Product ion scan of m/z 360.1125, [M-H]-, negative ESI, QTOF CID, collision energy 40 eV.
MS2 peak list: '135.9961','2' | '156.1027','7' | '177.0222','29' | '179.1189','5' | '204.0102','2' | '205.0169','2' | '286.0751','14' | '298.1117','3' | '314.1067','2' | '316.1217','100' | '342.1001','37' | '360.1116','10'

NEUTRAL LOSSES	H2O (water) to 342.1001; CO2 (carbon dioxide) to 316.1217; C3H6O2 (C3H6O2 (methyl acetate or propionic acid)) to 286.0751
FORMULA	C18H20ClN3O3
GROUPS	carboxylic acid; amide; benzene ring; piperidine; pyrazole; aryl chloride
NAME	3-{1-[5-(4-chlorophenyl)-1H-pyrazole-3-carbonyl]piperidin-3-yl}propanoic acid
SMILES	c1(Cl)ccc(-c2cc(C(=O)N3CCCC(CCC(=O)O)C3)n[nH]2)cc1
